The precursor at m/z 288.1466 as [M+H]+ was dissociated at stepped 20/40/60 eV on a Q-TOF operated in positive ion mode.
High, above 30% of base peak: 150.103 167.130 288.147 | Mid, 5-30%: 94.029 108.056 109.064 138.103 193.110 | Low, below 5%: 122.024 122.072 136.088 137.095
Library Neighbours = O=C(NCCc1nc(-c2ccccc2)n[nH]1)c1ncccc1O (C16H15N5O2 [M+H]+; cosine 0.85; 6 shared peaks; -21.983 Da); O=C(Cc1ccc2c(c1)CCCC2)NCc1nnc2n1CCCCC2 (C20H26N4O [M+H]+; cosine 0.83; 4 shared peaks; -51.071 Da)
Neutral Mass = 287.1382
Formula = C14H17N5O2
Precursor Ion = C14H18N5O2+
Name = 3-hydroxy-N-(2-{5H,6H,7H,8H-[1,2,4]triazolo[4,3-a]pyridin-3-yl}ethyl)pyridine-2-carboxamide
Smiles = O=C(NCCc1nnc2n1CCCC2)c1ncccc1O
